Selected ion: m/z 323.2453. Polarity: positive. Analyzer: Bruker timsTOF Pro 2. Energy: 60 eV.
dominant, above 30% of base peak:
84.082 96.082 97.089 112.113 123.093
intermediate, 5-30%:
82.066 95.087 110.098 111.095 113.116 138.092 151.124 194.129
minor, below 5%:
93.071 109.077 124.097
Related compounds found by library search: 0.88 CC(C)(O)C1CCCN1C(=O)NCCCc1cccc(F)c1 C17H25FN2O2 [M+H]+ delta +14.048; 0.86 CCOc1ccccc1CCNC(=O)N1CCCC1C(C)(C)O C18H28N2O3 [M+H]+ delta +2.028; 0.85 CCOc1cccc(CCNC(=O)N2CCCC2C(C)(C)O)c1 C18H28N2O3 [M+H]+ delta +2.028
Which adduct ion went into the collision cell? [M+H]+
Uncharged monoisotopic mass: 322.2369
Formulas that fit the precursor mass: C14H31FN4O3 (0.0 ppm), C15H35N2O3P (-1.6 ppm), C17H30N4O2 (+3.6 ppm), C16H34O6 (+7.7 ppm), C10H27FN10O (+8.3 ppm); 11 CHNOPSFCl formulas within 10 ppm
Which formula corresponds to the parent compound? C17H30N4O2
Q: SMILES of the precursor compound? Cc1nn(C)c(C)c1CCCNC(=O)N1CCCC1C(C)(C)O
